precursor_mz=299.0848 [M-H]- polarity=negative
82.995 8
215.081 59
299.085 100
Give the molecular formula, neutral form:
C16H16N2O2S
Top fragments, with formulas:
82.995 C4H3S-
Suggested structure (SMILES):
Cc1c(NC(=O)c2cccs2)cccc1NC(=O)C1CC1
MS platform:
Orbitrap ID-X
CE:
NCE 20
